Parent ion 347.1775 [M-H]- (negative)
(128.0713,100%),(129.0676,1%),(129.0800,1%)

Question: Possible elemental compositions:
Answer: C19H25FN2O3 (-0.4 ppm), C15H21FN8O (+7.3 ppm), C15H29N2O5P (+9.7 ppm); 40 CHNOPSFCl formulas within 10 ppm
Question: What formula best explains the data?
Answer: C19H25FN2O3
Question: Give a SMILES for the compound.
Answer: O=C(O)C1CCN(C(=O)NC(c2cccc(F)c2)C2CCCC2)CC1
Question: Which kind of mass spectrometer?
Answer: Bruker timsTOF Pro 2
Question: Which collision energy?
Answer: 60 eV
Question: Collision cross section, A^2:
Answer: 193.5
